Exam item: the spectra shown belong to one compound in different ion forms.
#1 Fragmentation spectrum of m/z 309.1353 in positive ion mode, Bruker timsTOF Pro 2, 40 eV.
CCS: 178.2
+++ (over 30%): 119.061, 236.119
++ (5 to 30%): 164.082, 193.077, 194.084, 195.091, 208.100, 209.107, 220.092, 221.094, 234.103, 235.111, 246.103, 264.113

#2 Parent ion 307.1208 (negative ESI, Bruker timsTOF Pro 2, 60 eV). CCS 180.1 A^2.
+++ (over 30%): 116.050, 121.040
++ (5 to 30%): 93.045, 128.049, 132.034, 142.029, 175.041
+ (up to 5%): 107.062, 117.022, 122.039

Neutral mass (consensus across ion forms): 308.1280 from 309.1353 as [M+H]+, 308.1281 from 307.1208 as [M-H]-
1. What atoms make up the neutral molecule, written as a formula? C17H16N4O2
2. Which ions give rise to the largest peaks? from the [M-H]- precursor, 142.029 C9H4NO-; 132.034 C7H4N2O-; 121.040 C6H5N2O-; 116.050 C8H6N-; 93.045 C5H5N2-
3. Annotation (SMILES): C#Cc1cccc(NC(=O)CN(C)c2ccnc(C(N)=O)c2)c1
